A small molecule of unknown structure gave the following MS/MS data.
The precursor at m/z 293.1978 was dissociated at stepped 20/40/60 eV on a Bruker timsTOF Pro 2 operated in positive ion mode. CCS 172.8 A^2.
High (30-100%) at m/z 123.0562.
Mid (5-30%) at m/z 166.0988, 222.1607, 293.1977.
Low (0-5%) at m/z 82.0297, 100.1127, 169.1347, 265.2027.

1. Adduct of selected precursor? [M+H]+
2. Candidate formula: C15H24N4O2
3. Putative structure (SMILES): Cc1nn(C)cc1C(=O)N1CCN(CC(C)C)C(=O)C1C
